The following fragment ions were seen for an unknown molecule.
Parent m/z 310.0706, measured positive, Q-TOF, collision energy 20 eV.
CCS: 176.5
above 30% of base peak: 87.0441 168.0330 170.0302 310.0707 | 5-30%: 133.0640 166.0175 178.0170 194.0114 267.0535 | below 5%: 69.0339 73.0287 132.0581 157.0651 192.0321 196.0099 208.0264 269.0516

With [M+H]+ as the ion type, we get M = 310.0706 - 1.0073 = 309.0633.
10 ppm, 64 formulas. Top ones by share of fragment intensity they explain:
C9H15N3O7S +0.8 ppm, 99%
C12H12ClN5O3 +1.5 ppm, 99%
C11H12N5O4P +2.0 ppm, 99%
C10H11N7O3S -3.5 ppm, 98%
C10H8FN7O4 +3.7 ppm, 99%
Coverage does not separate C12H12ClN5O3 from C9H15N3O7S; the formula is C12H12ClN5O3 (+1.5 ppm, RDBE 9).
Explaining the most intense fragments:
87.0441 C4H7O2+, loss of C8H6ClN5O
73.0287 C3H5O2+, loss of C9H8ClN5O
Substructures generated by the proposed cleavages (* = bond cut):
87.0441 *C1COCCO1
73.0287 *COCCO*
Note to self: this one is O=C(Nc1cc(-n2cnnn2)ccc1Cl)C1COCCO1, C12H12ClN5O3.
Why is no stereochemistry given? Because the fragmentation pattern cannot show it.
